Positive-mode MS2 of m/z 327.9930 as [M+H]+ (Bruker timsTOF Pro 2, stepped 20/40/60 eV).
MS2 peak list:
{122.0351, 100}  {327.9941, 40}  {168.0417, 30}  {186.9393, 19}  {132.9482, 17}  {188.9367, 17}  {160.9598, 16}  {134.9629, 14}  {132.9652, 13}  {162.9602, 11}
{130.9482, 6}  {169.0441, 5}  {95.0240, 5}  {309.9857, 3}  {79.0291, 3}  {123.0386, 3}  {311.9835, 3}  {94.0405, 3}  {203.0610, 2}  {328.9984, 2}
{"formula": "C11H10BrN3O4", "name": "2-[3-(5-bromo-3-methylfuran-2-amido)-1H-pyrazol-1-yl]acetic acid", "smiles": "Cc1cc(Br)oc1C(=O)Nc1ccn(CC(=O)O)n1"}
